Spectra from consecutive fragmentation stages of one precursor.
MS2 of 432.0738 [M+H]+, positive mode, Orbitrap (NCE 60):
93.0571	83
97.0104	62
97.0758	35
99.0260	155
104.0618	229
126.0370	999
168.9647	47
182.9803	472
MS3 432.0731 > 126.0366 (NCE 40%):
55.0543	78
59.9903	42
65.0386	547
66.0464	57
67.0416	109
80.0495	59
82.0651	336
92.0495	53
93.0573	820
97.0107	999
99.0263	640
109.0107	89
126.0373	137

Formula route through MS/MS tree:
C20H23BrN3OS+ -(C14H15BrN2O)-> C6H8NS+
Question: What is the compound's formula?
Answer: C20H22BrN3OS
Question: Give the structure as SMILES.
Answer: n1c(C)cc(C)n1C(CNC(=O)CCc1ccccc1Br)c1cccs1
